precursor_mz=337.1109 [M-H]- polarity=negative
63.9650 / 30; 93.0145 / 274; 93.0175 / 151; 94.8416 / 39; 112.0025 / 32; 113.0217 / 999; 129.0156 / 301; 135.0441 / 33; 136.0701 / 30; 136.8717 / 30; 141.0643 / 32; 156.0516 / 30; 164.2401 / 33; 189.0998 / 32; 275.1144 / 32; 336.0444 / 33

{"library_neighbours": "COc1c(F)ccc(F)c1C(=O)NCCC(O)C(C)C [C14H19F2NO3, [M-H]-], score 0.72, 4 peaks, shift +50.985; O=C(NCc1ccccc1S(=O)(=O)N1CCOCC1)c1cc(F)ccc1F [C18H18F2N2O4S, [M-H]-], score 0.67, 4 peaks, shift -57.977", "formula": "C15H16F2N4O3", "fragments": "135.0441 C8H7O2-; 129.0156 C6H3F2O-; 113.0217 C6H3F2-; 93.0145 C6H2F-", "rdbe": "9", "smiles": "COc1c(F)ccc(F)c1C(=O)NCC1CCOC1c1ncn[nH]1", "instrument": "Bruker timsTOF Pro 2", "collision_energy": "40 eV", "ccs": "178.4"}
